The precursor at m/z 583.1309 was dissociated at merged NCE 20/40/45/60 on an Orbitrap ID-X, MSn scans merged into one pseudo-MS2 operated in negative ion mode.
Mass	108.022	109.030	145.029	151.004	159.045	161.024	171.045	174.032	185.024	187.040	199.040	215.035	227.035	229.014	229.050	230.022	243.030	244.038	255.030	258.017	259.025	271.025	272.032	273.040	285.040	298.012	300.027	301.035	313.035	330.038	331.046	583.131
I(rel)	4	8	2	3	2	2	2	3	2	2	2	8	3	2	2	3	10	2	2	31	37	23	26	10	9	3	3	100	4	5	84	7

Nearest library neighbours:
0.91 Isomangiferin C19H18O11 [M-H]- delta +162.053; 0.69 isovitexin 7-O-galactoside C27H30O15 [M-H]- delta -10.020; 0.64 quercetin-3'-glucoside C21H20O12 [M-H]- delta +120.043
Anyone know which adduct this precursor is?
[M-H]-
Neutral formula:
C25H28O16
How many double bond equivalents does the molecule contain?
12
Into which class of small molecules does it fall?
Benzopyrans
SMILES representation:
O=c1c2cc(OC3OC(CO)C(O)C(O)C3O)c(O)cc2oc2cc(O)c(C3OC(CO)C(O)C(O)C3O)c(O)c12
Record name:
Neomangiferin
